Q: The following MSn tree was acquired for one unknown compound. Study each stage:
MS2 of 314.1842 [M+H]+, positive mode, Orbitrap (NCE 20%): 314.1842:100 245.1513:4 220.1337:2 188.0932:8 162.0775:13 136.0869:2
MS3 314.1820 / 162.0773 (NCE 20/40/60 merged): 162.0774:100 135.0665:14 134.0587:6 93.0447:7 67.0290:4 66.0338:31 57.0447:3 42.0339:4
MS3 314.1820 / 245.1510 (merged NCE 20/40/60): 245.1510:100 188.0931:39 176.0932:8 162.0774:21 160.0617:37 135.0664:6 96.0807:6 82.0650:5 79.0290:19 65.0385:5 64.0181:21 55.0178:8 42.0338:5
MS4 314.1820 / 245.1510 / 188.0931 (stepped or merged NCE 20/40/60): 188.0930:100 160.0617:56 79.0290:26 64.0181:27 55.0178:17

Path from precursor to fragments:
C14H20N9+, minus C7H12N4 gives C7H8N5+
C14H20N9+, minus C2H3N3 gives C12H17N6+, minus C3H7N gives C9H10N5+
Question: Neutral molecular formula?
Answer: C14H19N9
Question: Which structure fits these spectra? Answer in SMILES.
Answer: Cc1nnc2ccc(N3CC(N(C)CCn4ccnn4)C3)nn12
